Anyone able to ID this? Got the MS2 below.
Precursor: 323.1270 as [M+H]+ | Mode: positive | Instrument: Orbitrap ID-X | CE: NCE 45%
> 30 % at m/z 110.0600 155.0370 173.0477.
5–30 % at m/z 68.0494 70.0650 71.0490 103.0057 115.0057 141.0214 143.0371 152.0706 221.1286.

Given [M+H]+, one obtains M = 323.1270 - 1.0073 = 322.1197 Da.
Taking C15H19ClN4O2 from the 30 candidates at 5 ppm (+0.2 ppm error, RDBE 8).
The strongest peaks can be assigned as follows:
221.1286 C12H17N2O2+, loss of C3H3ClN2
155.0370 C7H8ClN2+, loss of C8H12N2O2
152.0706 C8H10NO2+, loss of C7H10ClN3
115.0057 C4H4ClN2+, loss of C11H16N2O2
110.0600 C6H8NO+, loss of C9H12ClN3O
70.0650 C4H8N+, loss of C11H12ClN3O2
68.0494 C4H6N+, loss of C11H14ClN3O2
Substructures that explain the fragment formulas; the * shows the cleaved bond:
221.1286 *CC1CN(C(=O)CCc2c(C)noc2C)C1
155.0370 *CC(C*)Cn1cc(Cl)cn1
152.0706 *C(=O)CCc1c(C)noc1C
115.0057 *Cn1cc(Cl)cn1
Annotation: Cc1noc(C)c1CCC(=O)N1CC(Cn2cc(Cl)cn2)C1, C15H19ClN4O2
